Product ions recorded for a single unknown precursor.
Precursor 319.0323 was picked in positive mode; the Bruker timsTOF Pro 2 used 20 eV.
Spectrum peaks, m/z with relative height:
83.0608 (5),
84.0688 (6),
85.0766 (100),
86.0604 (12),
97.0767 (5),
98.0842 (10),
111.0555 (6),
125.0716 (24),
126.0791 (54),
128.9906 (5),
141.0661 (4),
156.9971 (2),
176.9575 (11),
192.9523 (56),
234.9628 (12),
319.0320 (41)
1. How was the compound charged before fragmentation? [M+H]+
2. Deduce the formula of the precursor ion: C12H13ClFN2O3S+
3. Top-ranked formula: C12H12ClFN2O3S
4. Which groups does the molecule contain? sulfone; benzene ring; aryl fluoride; aryl chloride
5. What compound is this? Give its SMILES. CCCc1noc(CS(=O)(=O)c2ccc(F)c(Cl)c2)n1
